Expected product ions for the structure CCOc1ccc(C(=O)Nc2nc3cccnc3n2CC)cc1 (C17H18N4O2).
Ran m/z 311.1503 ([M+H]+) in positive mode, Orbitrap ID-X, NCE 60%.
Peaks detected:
# ProductMz | rel. int. | Ion
65.0383 | 7 | C5H5+
111.0437 | 11 | 
121.0281 | 100 | C7H5O2+
149.0594 | 11 | C9H9O2+
